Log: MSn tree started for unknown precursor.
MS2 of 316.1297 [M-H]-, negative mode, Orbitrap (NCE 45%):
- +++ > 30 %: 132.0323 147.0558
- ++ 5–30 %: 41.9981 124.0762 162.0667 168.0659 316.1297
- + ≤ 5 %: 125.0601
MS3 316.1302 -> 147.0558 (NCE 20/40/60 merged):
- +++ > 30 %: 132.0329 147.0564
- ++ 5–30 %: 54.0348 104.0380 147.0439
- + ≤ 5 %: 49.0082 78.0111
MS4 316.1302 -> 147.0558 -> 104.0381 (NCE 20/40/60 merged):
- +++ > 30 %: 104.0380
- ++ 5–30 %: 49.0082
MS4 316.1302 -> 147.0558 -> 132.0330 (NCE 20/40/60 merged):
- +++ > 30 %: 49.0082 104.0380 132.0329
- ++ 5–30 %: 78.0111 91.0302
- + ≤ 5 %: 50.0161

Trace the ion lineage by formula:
C16H18N3O4- -(C8H11NO3)-> C8H7N2O- -(C2H3O)-> C6H4N2-
C16H18N3O4- -(C8H11NO3)-> C8H7N2O- -(CH3)-> C7H4N2O-
Formula: C16H19N3O4
Smiles: Cn1cc(C(=O)NC2CCC(C(=O)O)CC2)c(-c2ccco2)n1
